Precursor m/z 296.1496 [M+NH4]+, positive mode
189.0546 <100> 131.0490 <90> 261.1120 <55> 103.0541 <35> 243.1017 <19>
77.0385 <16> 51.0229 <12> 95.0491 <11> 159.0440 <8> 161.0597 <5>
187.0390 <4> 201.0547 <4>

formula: C15H18O5
precursor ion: C15H22NO5+
diagnostic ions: 77.0385 = phenyl
np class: Shikimates and Phenylpropanoids; Coumarins
smiles: c1(CC(O)C(C)(C)O)c(OC)ccc2ccc(=O)oc12
name: Meranzin
main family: Rutaceae
instrument: Orbitrap ID-X, MSn scans merged into one pseudo-MS2
collision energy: merged NCE 15/20/40/60
